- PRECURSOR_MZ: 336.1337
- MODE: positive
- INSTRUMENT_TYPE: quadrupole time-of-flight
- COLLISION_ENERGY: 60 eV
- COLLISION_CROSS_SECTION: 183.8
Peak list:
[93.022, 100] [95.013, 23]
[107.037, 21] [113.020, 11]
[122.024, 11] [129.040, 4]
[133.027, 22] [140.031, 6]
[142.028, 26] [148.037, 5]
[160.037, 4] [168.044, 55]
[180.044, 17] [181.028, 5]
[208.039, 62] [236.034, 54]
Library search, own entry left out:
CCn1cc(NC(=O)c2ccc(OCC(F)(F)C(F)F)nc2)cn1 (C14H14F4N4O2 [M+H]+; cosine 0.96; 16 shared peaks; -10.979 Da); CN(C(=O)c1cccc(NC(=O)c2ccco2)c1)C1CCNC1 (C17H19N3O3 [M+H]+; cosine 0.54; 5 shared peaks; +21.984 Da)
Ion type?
[M+H]+
Computed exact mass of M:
335.1257
Top-ranked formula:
C14H17F4N3O2
Precursor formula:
C14H18F4N3O2+
What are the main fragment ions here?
236.034 C9H6F4NO2+, 160.037 C7H5F3N+, 142.028 C9H4NO+, 140.031 C7H4F2N+, 133.027 C3H5F4O+, 122.024 C6H4NO2+
Compound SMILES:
CN1CCN(C(=O)c2ccc(OCC(F)(F)C(F)F)nc2)CC1
Which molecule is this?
1-methyl-4-[6-(2,2,3,3-tetrafluoropropoxy)pyridine-3-carbonyl]piperazine
